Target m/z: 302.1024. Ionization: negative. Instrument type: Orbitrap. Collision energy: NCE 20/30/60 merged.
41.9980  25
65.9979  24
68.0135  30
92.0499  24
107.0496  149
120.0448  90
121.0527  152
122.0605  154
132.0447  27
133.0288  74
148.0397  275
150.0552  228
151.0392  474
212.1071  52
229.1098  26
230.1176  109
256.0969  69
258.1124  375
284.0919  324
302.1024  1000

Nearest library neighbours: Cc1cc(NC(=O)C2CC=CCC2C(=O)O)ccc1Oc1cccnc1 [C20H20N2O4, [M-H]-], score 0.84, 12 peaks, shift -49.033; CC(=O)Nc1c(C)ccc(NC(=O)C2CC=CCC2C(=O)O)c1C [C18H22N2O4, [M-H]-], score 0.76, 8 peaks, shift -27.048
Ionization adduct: [M-H]-
Which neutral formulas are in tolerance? C11H18ClN5O3 (-0.5 ppm), C16H17NO5 (-3.3 ppm), C12H13F4N5 (-3.4 ppm); 18 CHNOPSFCl formulas within 5 ppm
So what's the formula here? C16H17NO5
Detected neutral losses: H2O (water) to 284.0919; CO2 (carbon dioxide) to 258.1124
Suggested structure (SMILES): Cc1cc2c(cc1NC(=O)C1CC=CCC1C(=O)O)OCO2
